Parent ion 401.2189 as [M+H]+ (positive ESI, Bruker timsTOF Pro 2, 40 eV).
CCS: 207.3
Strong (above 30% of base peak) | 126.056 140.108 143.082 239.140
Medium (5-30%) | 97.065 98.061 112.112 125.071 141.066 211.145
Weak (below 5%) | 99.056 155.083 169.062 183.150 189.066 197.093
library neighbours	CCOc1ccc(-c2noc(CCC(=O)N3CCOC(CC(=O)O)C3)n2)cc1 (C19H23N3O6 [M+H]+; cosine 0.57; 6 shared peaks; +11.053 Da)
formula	C21H28N4O4
fragments	211.145 C11H19N2O2+; 143.082 C6H11N2O2+; 140.108 C8H14NO+; 126.056 C6H8NO2+; 97.065 C6H9O+
smiles	CCOc1ccc(-c2noc(CCC(=O)N3CCNC(=O)C3CC(C)C)n2)cc1
name	4-{3-[3-(4-ethoxyphenyl)-1,2,4-oxadiazol-5-yl]propanoyl}-3-(2-methylpropyl)piperazin-2-one
